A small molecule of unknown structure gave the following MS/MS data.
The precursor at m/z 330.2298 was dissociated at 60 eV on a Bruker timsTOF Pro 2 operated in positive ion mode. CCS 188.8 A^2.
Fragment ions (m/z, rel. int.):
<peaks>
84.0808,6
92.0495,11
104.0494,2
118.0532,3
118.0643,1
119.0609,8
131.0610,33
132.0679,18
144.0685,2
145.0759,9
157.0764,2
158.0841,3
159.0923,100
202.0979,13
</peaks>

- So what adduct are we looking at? [M+H]+
- Write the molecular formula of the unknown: C18H27N5O
- In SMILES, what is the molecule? CN(C)CC1CCN(C(=O)NCCCc2nc3ccccc3[nH]2)C1
